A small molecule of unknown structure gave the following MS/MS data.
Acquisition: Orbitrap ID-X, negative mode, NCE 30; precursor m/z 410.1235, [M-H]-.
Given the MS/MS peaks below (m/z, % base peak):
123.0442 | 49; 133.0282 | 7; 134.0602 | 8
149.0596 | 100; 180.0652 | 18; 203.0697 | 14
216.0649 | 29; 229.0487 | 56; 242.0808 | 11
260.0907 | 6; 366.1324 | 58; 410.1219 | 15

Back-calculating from [M-H]-, 410.1235 + 1.0073 yields a neutral mass of 411.1308 Da.
85 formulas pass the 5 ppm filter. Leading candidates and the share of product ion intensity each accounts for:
C16H22N5O6P 0.0 ppm, 100%
C17H22ClN5O5 -0.4 ppm, 100%
C20H23F2NO4S -2.0 ppm, 100%
C22H21NO7 -2.5 ppm, 100%
Tied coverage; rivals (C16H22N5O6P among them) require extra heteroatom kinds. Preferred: C22H21NO7, -2.5 ppm, RDBE 13.
Assign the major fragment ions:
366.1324 C21H20NO5-, loss of carbon dioxide (CO2)
242.0808 C14H12NO3-, loss of C8H8O4
229.0487 C13H9O4-, loss of C9H11NO3
216.0649 C12H10NO3-, loss of C10H10O4
203.0697 C12H11O3-, loss of C10H9NO4
180.0652 C9H10NO3-, loss of C13H10O4
149.0596 C9H9O2-, loss of C13H11NO5
134.0602 C8H8NO-, loss of C14H12O6
What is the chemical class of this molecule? Carboxylic acids and derivatives / Amino acids, peptides, and analogues
The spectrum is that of EiM07-29502, C22H21NO7, SMILES Cc1cc(O)c2c(C)c(CC(=O)NC(Cc3ccc(O)cc3)C(=O)O)c(=O)oc2c1.
